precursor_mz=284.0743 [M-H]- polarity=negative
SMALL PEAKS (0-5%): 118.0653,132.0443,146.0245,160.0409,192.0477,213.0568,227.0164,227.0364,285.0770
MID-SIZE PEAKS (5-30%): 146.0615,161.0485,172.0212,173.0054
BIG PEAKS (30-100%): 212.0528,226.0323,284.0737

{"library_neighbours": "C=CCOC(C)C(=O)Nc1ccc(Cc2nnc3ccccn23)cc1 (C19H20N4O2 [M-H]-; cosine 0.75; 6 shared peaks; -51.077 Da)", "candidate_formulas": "C11H16ClN5S (+0.3 ppm), C13H13F2NO4 (+1.1 ppm), C8H17ClFN5OS (-3.7 ppm), C9H15N7S2 (-5.1 ppm); 32 CHNOPSFCl formulas within 10 ppm", "formula": "C13H13F2NO4", "precursor_ion": "C13H12F2NO4-", "fragments": "226.0323 C10H6F2NO3-; 212.0528 C10H8F2NO2-; 172.0212 C7H4F2NO2-", "smiles": "C=CCOC(C)C(=O)Nc1ccc2c(c1)OC(F)(F)O2", "instrument": "Bruker timsTOF Pro 2", "collision_energy": "20 eV", "ccs": "161.8"}
